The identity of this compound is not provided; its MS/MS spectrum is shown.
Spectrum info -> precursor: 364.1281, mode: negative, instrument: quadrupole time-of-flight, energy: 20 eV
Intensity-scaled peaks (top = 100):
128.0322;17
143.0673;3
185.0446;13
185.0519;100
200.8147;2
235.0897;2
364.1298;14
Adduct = [M-H]-
Formula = C18H18F3N3O2
Groups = amide, tertiary amine, benzene ring, aryl fluoride
Smiles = CN(CC(=O)NCC(=O)Nc1ccc(F)c(F)c1)Cc1ccc(F)cc1
Name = N-{[(3,4-difluorophenyl)carbamoyl]methyl}-2-{[(4-fluorophenyl)methyl](methyl)amino}acetamide
